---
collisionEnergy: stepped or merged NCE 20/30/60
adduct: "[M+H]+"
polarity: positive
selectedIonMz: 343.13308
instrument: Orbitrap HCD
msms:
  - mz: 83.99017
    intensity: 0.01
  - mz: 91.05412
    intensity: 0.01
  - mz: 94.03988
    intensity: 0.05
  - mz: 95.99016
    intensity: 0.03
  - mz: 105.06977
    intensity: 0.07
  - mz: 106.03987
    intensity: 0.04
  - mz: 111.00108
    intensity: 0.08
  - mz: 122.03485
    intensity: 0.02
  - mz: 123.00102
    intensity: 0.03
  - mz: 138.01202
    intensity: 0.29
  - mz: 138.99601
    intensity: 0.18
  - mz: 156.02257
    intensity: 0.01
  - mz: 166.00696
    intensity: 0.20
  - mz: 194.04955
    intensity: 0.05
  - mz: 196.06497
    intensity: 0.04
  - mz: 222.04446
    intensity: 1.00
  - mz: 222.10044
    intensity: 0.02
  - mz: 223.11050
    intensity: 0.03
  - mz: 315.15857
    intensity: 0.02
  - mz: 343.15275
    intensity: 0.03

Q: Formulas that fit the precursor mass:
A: C8H19F5N6OS (-0.9 ppm), C16H18N6OS (-1.4 ppm), C14H27ClO5S (-2.8 ppm), C17H19N4O2P (+3.6 ppm), C18H18F4O2 (+4.4 ppm); 37 CHNOPSFCl formulas within 5 ppm
Q: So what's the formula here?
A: C16H18N6OS
Q: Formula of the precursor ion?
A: C16H19N6OS+
Q: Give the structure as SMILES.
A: CCn1nnc2c(SCC(=O)NCCc3ccccc3)ncnc21
